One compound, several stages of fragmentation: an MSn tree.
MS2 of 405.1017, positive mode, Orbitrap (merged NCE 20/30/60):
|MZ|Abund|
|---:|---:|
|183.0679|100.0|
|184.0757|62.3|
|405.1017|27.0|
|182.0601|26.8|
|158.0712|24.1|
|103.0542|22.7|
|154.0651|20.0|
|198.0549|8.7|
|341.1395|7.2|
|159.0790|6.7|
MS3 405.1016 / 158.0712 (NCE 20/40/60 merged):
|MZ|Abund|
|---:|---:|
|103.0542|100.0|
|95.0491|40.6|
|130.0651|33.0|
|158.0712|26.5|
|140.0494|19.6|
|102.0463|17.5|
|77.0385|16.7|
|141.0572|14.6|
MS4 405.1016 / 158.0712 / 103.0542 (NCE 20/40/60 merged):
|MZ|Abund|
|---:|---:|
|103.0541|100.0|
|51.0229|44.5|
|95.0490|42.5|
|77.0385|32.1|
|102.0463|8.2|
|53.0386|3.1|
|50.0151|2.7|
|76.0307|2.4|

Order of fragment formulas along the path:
C21H17N4O3S+, minus C12H9NO3S gives C9H8N3+, minus CHN3 gives C8H7+
Q: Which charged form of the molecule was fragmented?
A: [M+H]+
Q: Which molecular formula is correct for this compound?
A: C21H16N4O3S
Q: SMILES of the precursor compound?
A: CN1C(=O)c2cccc3c(S(=O)(=O)Nc4cc(-c5ccccc5)[nH]n4)ccc1c23
